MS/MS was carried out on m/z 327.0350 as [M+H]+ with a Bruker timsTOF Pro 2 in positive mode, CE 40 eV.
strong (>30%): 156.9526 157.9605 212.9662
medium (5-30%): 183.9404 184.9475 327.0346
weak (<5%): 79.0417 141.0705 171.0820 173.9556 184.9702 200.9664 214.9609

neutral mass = 326.0266
precursor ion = C13H16BrN2O3+
formula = C13H15BrN2O3
rdbe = 7
smiles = O=C(NCC(CC1CC1)C(=O)O)c1ccncc1Br
name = 3-[(3-bromopyridin-4-yl)formamido]-2-(cyclopropylmethyl)propanoic acid
